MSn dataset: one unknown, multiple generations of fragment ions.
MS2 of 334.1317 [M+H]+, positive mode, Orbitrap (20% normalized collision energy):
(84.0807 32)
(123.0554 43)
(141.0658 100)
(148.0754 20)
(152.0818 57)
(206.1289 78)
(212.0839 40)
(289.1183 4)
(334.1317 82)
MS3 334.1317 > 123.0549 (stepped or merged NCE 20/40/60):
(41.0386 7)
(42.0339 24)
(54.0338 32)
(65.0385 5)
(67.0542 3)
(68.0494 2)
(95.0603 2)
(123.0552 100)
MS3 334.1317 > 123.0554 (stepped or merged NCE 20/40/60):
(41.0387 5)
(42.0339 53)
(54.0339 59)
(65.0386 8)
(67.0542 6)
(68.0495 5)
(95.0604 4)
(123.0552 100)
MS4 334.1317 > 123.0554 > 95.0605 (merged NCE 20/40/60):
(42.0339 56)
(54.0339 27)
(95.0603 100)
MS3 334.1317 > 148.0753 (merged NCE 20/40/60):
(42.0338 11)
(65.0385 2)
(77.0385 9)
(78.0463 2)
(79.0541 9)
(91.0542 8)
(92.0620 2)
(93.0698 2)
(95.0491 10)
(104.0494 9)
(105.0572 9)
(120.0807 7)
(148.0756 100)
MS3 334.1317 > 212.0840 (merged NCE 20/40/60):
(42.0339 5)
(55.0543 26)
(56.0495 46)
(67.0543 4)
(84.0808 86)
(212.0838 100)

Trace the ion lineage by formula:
C17H21ClN3O2+ -(C11H14ClNO)-> C6H7N2O+ -(CO)-> C5H7N2+
C17H21ClN3O2+ -(C8H11ClN2O)-> C9H10NO+
C17H21ClN3O2+ -(C6H6N2O)-> C11H15ClNO+
Formula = C17H20ClN3O2
Smiles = Cc1[nH]nc(C(=O)N2CCC(Oc3ccccc3Cl)CC2)c1C
